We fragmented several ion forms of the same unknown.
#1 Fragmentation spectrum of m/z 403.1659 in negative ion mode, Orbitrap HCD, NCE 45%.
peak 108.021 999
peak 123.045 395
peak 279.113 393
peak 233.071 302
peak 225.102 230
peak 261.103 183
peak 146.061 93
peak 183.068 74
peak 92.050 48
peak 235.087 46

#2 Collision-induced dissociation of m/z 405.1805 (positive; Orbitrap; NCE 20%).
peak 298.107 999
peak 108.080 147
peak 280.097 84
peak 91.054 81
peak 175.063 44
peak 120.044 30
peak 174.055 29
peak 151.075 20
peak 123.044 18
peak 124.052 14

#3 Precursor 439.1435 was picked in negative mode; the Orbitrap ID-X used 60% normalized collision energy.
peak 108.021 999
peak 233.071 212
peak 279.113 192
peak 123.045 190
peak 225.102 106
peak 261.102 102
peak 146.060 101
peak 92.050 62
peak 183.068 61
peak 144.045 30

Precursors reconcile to 404.1732 from 403.1659 as [M-H]-; 404.1732 from 405.1805 as [M+H]+; 404.1741 from 439.1435 as [M+Cl]-.
formula	C24H24N2O4
fragments	from the [M+H]+ precursor, 298.107 C17H16NO4+, 280.097 C17H14NO3+, 175.063 C10H9NO2+, 108.080 C7H10N+, 91.054 C7H7+
smiles	COc1ccc(OC(C)C(=O)Nc2ccccc2C(=O)NCc2ccccc2)cc1
